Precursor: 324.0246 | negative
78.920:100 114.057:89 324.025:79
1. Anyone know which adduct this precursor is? [M-H]-
2. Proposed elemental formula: C14H16BrNO3
3. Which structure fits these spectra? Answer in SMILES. Brc1ccccc1CCC(=O)N1CCC(C(=O)O)C1
4. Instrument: Bruker timsTOF Pro 2
5. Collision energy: stepped 20/40/60 eV
6. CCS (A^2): 167.5
